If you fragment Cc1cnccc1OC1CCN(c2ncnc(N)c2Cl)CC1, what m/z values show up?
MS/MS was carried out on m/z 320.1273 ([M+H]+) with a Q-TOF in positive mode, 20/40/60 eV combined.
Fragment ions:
211.075(61) = C9H12ClN4+
183.044(6) = C7H8ClN4+
157.028(100) = C5H6ClN4+
110.060(9) = C6H8NO+
100.990(4)
